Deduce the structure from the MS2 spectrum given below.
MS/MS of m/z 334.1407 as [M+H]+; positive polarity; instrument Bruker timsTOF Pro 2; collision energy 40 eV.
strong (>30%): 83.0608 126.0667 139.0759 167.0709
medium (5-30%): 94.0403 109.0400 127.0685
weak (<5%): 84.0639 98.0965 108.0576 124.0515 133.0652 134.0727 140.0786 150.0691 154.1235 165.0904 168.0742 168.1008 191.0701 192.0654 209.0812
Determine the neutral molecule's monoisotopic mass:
333.1325
What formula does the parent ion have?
C16H20N3O5+
Can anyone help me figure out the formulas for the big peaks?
167.0709 C9H11O3+, 165.0904 C10H13O2+, 139.0759 C8H11O2+, 126.0667 C5H8N3O+, 124.0515 C5H6N3O+, 109.0400 C5H5N2O+, 94.0403 C4H4N3+, 83.0608 C4H7N2+
What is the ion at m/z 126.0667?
C5H8N3O+
Assign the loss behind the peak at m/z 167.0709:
C7H9N3O2
Which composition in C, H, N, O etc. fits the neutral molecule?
C16H19N3O5
Rings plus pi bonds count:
9
Predicted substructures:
carboxylic acid; amide; methoxy; benzene ring; pyrazole
Assigned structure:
COc1ccc(C(CC(=O)O)NC(=O)c2ccnn2C)cc1OC
Identify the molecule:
3-(3,4-dimethoxyphenyl)-3-[(1-methyl-1H-pyrazol-5-yl)formamido]propanoic acid
